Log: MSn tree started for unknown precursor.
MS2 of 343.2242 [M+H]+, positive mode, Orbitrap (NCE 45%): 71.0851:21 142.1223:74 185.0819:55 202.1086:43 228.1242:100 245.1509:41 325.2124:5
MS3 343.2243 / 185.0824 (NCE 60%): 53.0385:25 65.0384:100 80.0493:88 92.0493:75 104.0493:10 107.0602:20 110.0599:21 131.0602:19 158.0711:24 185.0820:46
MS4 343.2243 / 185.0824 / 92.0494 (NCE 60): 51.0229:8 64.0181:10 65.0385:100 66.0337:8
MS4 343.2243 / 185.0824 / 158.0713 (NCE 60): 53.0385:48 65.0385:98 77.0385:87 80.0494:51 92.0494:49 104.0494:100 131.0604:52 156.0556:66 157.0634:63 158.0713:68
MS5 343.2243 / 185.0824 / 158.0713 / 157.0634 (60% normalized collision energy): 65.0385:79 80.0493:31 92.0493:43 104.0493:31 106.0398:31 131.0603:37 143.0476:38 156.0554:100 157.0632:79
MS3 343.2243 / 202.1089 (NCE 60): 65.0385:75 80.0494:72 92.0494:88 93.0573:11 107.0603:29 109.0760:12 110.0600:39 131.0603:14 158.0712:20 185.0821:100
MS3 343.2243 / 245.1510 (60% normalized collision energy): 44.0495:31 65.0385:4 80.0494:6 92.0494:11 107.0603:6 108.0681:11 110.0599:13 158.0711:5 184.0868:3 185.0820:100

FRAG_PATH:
C18H27N6O+, minus C8H18N2O gives C10H9N4+, minus C4H3N3 gives C6H6N+
C18H27N6O+, minus C8H18N2O gives C10H9N4+, minus CHN gives C9H8N3+, minus H gives C9H7N3+
C18H27N6O+, minus C8H15NO gives C10H12N5+
C18H27N6O+, minus C6H10O gives C12H17N6+
{"formula": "C18H26N6O", "smiles": "N(c1ccc(NCCNC(=O)C(CC)CC)nn1)c1cccc(C)n1"}
